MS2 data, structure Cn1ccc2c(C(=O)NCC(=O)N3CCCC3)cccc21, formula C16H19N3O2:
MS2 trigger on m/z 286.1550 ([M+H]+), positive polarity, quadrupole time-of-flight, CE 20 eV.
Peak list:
**big peaks (30-100%)** 158.061 [C10H8NO+]
**mid-size peaks (5-30%)** 215.082 [C12H11N2O2+]; 72.081 [C4H10N+]
